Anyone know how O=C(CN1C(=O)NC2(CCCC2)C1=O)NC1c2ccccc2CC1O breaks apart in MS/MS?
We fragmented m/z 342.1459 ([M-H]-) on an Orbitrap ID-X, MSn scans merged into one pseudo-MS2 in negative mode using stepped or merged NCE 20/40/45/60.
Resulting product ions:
41.9984:95[CNO-] 83.0251:13[C3H3N2O-] 99.0201:2[C3H3N2O2-] 139.0879:2[C7H11N2O-] 153.0669:100[C7H9N2O2-] 167.0827:72[C8H11N2O2-] 210.0883:89[C9H12N3O3-] 342.1459:32[C18H20N3O4-]
